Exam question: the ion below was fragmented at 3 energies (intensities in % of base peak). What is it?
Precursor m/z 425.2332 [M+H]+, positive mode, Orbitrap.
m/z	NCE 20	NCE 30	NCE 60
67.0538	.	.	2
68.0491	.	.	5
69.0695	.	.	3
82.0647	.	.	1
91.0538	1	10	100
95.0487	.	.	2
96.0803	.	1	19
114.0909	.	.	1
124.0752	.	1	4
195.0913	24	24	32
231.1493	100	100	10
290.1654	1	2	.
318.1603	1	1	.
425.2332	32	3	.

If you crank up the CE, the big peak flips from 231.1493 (C14H19N2O+) to 91.0538 (C7H7+).
Q: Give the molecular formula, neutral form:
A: C27H28N4O
Q: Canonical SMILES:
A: O=C(NCc1ccccc1)C(C1CCNCC1)n1c(-c2ccccc2)nc2ccccc21
